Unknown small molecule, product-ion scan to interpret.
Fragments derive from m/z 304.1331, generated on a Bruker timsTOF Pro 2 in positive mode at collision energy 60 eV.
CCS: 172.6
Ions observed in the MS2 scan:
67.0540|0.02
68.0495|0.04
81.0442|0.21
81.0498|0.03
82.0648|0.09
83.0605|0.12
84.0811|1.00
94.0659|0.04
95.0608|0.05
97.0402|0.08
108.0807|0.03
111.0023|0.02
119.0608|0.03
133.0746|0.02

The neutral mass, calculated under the [M+H]+ assumption, is 304.1331 - 1.0073 = 303.1258 Da.
The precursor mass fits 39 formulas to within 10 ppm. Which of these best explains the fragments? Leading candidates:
C10H15F2N7O2 +1.0 ppm, 100%
C12H21N3O4S +1.8 ppm, 100%
C13H17N7S -2.6 ppm, 100%
C12H22ClN5S -8.6 ppm, 100%
Fragments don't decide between C12H21N3O4S and C13H17N7S here. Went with C12H21N3O4S (+1.8 ppm, RDBE 4).
Subformula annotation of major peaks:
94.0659 C6H8N+, loss of C6H14N2O4S
84.0811 C5H10N+, loss of C7H12N2O4S
83.0605 C4H7N2+, loss of C8H15NO4S
82.0648 C5H8N+, loss of C7H14N2O4S
81.0442 C4H5N2+, loss of C8H17NO4S
68.0495 C4H6N+, loss of C8H16N2O4S
Formula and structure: C12H21N3O4S; Cn1nccc1S(=O)(=O)N1CC(COC)OC(C)(C)C1
